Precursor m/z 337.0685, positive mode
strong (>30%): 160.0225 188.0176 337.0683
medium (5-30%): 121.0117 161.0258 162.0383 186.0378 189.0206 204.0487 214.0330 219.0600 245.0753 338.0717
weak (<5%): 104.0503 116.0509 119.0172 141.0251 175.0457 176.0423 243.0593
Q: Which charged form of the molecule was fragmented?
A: [M+H]+
Q: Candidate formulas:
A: C15H16N2O3S2 (+2.9 ppm), C10H18ClFO9 (-3.3 ppm), C14H11F2N4O2P (+7.3 ppm), C10H6F2N10O2 (-9.2 ppm), C12H18ClFN4S2 (-9.9 ppm); 115 CHNOPSFCl formulas within 10 ppm
Q: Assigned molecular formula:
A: C15H16N2O3S2
Q: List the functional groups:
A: amide; sulfone; benzene ring; thiazole
Q: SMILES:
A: CN(C(=O)c1cnc(-c2ccccc2)s1)C1CCS(=O)(=O)C1
Q: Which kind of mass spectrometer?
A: Bruker timsTOF Pro 2
Q: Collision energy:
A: stepped 20/40/60 eV
Q: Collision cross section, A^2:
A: 180.0
